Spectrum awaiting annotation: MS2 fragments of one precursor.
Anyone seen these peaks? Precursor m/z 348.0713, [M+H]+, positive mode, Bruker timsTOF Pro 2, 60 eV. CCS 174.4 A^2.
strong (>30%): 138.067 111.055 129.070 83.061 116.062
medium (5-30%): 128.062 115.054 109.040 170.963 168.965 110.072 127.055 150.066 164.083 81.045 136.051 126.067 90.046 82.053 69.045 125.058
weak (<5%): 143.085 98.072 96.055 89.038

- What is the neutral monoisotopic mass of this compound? 347.0633
- Identify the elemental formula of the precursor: C16H19BrN3O+
- Fragment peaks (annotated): 138.067 C6H8N3O+; 129.070 C10H9+; 111.055 C5H7N2O+
- Which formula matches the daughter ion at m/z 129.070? C10H9+
- Which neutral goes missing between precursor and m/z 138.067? C10H11Br
- Neutral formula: C16H18BrN3O
- double_bond_equivalents: 9
- Present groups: aniline nitrogen, benzene ring, piperidine, aryl bromide
- SMILES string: Cn1ccnc(N2CCC(c3cccc(Br)c3)CC2)c1=O
